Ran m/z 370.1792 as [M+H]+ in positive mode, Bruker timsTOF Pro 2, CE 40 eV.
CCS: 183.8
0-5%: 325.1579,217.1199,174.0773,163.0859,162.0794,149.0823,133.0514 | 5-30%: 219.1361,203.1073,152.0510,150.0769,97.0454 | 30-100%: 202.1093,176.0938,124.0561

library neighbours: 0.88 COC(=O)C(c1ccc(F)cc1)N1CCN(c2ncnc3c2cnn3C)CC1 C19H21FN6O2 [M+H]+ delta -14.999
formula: C18H20FN7O
precursor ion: C18H21FN7O+
fragments: 202.1093 C10H12N5+, 152.0510 C8H7FNO+, 150.0769 C6H8N5+, 124.0561 C7H7FN+, 97.0454 C6H6F+
smiles: C1CN(c2ncnc3c2cnn3C)CCN1C(C(N)=O)c1ccc(F)cc1
